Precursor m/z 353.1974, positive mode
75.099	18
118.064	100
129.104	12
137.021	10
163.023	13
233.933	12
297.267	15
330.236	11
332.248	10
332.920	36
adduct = [M+H]+
formula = C20H24N4O2
fragments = 118.064 C8H8N+
smiles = Cc1nn(C)c(C)c1C1OCCC1CNC(=O)Cc1ccc(C#N)cc1
instrument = Bruker timsTOF Pro 2
collision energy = 60 eV
ccs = 240.8
